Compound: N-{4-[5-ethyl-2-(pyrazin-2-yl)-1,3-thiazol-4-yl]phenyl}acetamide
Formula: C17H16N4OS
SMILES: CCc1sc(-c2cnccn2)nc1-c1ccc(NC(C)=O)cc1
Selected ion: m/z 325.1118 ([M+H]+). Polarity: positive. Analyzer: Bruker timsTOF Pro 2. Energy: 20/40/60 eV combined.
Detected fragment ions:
325.1120,1.00[C17H17N4OS+]  283.1011,0.12[C15H15N4S+]  268.0772,0.05  162.0380,0.07  149.0298,0.16  145.0886,0.15  144.0813,0.21  130.0655,0.10
Collision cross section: 180.3
